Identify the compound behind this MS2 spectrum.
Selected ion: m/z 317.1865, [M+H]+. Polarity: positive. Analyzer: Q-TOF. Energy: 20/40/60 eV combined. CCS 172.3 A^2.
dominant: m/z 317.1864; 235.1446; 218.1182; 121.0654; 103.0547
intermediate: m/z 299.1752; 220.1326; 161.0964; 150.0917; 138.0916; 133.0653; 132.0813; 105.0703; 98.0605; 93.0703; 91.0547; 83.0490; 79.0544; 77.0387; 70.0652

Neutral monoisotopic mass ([M+H]+): 317.1865 - 1.0073 = 316.1792 Da
Only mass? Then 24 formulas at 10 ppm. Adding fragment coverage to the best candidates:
C11H24N8OS -0.5 ppm, 100%
C18H24N2O3 +1.7 ppm, 100%
C13H25ClN6O +4.4 ppm, 83%
C12H25N6O2P +4.9 ppm, 100%
C11H21FN8O2 +6.6 ppm, 100%
Tie-break: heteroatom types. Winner C18H24N2O3 (+1.7 ppm, RDBE 8); runner-up C11H24N8OS needs more element kinds.
Diagnostic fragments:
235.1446 C13H19N2O2+, loss of C5H6O
220.1326 C13H18NO2+, loss of C5H7NO
218.1182 C13H16NO2+, loss of C5H9NO
133.0653 C9H9O+, loss of C9H16N2O2
121.0654 C8H9O+, loss of C10H16N2O2
105.0703 C8H9+, loss of C10H16N2O3
103.0547 C8H7+, loss of C10H18N2O3
77.0387 C6H5+, loss of C12H20N2O3; phenyl
70.0652 C4H8N+, loss of C14H17NO3
The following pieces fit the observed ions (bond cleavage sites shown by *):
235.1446 *NCCc1ccc(OCC(=O)NC2CC2)cc1
133.0653 *CCc1ccc(OC*)cc1
105.0703 *CCc1ccc(*)cc1
103.0547 *CCc1ccc(*)cc1
The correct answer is N-(2-{4-[(cyclopropylcarbamoyl)methoxy]phenyl}ethyl)cyclobutanecarboxamide, C18H24N2O3, SMILES O=C(COc1ccc(CCNC(=O)C2CCC2)cc1)NC1CC1.
